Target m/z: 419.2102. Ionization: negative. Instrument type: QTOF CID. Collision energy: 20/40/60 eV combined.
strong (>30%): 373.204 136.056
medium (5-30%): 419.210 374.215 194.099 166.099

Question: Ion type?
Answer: [M+HCOO]-
Question: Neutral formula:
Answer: C20H27FN4O2
Question: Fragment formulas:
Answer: 373.204 C20H26FN4O2-, 194.099 C11H13FNO-, 166.099 C8H12N3O-, 136.056 C8H7FN-
Question: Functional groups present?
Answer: amide, tertiary amine, benzene ring, morpholine, pyrazole, aryl fluoride
Question: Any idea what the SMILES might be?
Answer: CC(C)(C)n1cc(C(=O)NCC(c2cccc(F)c2)N2CCOCC2)cn1
